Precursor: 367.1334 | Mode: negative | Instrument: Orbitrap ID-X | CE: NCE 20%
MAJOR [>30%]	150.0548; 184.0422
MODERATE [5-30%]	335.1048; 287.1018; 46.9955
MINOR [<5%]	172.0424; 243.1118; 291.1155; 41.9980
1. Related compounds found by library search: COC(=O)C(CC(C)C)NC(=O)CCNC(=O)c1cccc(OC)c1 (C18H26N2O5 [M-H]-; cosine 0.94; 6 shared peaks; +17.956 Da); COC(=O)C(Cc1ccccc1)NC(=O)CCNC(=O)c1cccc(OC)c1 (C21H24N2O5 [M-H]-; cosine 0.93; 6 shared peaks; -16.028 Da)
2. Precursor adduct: [M-H]-
3. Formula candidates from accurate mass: C17H24N2O5S (+0.2 ppm), C16H26ClFO6 (+1.3 ppm), C20H29ClS2 (+2.1 ppm), C10H21F5N6OS (-3.0 ppm), C22H21FO4 (-4.6 ppm); 52 CHNOPSFCl formulas within 5 ppm
4. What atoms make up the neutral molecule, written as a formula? C17H24N2O5S
5. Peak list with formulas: 46.9955 CH3S-
6. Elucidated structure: COC(=O)C(CCSC)NC(=O)CCNC(=O)c1cccc(OC)c1
